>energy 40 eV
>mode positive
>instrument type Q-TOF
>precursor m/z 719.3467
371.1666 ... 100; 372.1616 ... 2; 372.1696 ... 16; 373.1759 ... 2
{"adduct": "[2M+Na]+", "formula": "C15H23F3N4O2"}
